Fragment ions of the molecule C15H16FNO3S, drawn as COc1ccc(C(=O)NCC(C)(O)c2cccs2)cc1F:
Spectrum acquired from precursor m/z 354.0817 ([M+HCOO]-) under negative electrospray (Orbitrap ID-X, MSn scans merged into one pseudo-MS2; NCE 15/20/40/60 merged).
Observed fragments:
41.9984 (11), 44.9978 (27), 62.0161 (14), 70.0298 (28), 82.9960 (70), 98.0248 (53), 110.0174 (86), 125.0409 (11), 138.0123 (34), 209.0493 (24), 224.0725 (100), 308.0754 (86)
